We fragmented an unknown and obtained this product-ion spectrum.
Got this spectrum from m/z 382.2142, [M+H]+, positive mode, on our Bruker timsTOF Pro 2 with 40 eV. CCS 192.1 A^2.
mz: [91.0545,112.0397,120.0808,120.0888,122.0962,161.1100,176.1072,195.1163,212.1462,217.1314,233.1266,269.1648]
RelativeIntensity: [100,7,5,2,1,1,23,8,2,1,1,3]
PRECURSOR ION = C22H28N3O3+
FRAGMENTS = 176.1072 C11H14NO+; 120.0808 C8H10N+; 112.0397 C5H6NO2+; 91.0545 C7H7+
DIAGNOSTIC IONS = 91.0545 = benzyl/tropylium
FORMULA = C22H27N3O3
GROUPS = amide, tertiary amine, benzene ring, morpholine
NAME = 2-[(4-benzylmorpholin-2-yl)formamido]-N-(2-phenylethyl)acetamide
SMILES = O=C(CNC(=O)C1CN(Cc2ccccc2)CCO1)NCCc1ccccc1
